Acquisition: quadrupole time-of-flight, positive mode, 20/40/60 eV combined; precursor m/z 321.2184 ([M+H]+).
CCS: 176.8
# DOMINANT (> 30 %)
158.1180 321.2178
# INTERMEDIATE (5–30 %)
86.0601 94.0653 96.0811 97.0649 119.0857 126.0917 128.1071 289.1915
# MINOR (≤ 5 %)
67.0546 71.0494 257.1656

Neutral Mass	320.2100
Precursor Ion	C18H29N2O3+
Fragments	289.1915 C17H25N2O2+, 158.1180 C8H16NO2+, 126.0917 C7H12NO+, 119.0857 C9H11+, 97.0649 C6H9O+, 96.0811 C6H10N+, 94.0653 C6H8N+, 86.0601 C4H8NO+
Neutral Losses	CH4O (methanol) to 289.1915
Formula	C18H28N2O3
Rdbe	6
Groups	amide; methoxy; tertiary amine; benzene ring; pyrrolidine
Smiles	COCC1CC(OC)CN1CC(=O)NCCc1ccccc1C
